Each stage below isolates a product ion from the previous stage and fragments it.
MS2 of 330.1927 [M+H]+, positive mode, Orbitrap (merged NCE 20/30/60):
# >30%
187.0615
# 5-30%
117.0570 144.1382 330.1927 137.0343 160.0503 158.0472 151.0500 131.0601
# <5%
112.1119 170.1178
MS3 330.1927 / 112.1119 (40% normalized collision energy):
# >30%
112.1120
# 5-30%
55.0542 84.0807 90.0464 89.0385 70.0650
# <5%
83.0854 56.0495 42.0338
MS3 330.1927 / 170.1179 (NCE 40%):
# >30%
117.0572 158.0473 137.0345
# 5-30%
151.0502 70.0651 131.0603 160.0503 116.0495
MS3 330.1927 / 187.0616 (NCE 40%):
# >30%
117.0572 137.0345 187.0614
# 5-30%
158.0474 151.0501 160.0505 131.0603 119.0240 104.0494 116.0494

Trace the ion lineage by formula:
C17H24N5O2+, minus C10H10N4O2 gives C7H14N+
C17H24N5O2+, minus C8H8N4 gives C9H16NO2+
C17H24N5O2+, minus C8H17NO gives C9H7N4O+
Q: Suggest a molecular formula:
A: C17H23N5O2
Q: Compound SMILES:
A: COCC1(C)CCN(C(=O)Nc2ccc(-n3cccn3)nc2)CC1
